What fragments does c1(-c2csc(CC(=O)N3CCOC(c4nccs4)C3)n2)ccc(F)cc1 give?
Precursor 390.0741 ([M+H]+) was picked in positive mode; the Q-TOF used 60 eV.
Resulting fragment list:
72.045; 2 "C3H6NO+"
100.023; 9
109.046; 10 "C7H6F+"
121.046; 3
148.056; 3
152.010; 100
165.017; 9
192.028; 20 "C10H7FNS+"
220.023; 44 "C11H7FNOS+"
